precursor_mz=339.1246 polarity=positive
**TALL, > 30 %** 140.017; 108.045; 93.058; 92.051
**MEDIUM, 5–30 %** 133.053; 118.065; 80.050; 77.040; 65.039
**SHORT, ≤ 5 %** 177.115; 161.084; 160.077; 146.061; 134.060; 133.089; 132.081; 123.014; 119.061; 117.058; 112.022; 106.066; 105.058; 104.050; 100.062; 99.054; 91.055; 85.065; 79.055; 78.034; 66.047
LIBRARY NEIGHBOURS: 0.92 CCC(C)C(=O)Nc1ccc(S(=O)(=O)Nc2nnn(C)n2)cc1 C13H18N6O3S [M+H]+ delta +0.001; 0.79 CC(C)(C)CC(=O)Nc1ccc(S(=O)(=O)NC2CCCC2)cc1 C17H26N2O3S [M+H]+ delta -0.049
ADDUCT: [M+H]+
NEUTRAL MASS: 338.1161
CANDIDATE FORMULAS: C12H23ClN4O3S (-1.8 ppm), C19H19N2O2P (-3.2 ppm), C13H18N6O3S (+3.6 ppm), C15H24F2O2S2 (-3.7 ppm), C9H22Cl2F2N6O (-8.0 ppm); 74 CHNOPSFCl formulas within 10 ppm
FORMULA: C13H18N6O3S
SMILES: CC(C)CC(=O)Nc1ccc(S(=O)(=O)Nc2nnn(C)n2)cc1
NAME: 3-methyl-N-{4-[(2-methyl-2H-1,2,3,4-tetrazol-5-yl)sulfamoyl]phenyl}butanamide
INSTRUMENT: Bruker timsTOF Pro 2
COLLISION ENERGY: 60 eV
CCS: 187.9
